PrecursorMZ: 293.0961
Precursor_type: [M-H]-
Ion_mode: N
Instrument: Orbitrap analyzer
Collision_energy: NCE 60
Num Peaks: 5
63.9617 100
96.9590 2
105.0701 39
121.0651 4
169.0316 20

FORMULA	C14H18N2O3S
SMILES	n1oc(C(C)C)cc1NS(=O)(=O)c1ccc(C)cc1C
